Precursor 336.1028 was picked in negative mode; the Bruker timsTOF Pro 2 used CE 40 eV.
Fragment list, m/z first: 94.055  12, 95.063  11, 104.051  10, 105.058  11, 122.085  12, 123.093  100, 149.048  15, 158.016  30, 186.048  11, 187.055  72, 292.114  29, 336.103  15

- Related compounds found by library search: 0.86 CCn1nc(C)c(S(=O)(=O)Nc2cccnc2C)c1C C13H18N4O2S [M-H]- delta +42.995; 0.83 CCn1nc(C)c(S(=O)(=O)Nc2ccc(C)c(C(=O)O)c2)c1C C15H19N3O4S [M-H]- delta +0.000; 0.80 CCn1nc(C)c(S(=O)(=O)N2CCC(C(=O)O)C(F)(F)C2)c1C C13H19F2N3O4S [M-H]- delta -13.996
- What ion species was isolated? [M-H]-
- Formulas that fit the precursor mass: C15H25ClFNS2 (-0.1 ppm), C15H19N3O4S (+1.3 ppm), C8H16F5N7S (-2.2 ppm), C16H20NO5P (+6.4 ppm); 67 CHNOPSFCl formulas within 10 ppm
- Assigned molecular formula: C15H19N3O4S
- Propose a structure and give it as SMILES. CCn1nc(C)c(S(=O)(=O)Nc2ccc(C(=O)O)cc2C)c1C
